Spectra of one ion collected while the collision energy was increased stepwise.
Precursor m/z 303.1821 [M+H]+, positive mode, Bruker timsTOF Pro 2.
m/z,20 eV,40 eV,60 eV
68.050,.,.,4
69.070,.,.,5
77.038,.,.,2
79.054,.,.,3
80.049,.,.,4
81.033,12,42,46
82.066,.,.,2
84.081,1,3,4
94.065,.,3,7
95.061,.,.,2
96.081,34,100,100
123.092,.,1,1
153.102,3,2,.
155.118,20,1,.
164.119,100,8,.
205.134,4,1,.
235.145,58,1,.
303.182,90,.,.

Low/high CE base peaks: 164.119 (C9H14N3+) / 96.081 (C6H10N+).
1. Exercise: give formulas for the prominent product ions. 235.145 C13H19N2O2+, 164.119 C9H14N3+, 155.118 C8H15N2O+, 96.081 C6H10N+, 81.033 C5H5O+
2. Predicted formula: C16H22N4O2
3. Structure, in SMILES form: CN(Cc1ccco1)C(=O)CN1CCCC1Cn1cccn1
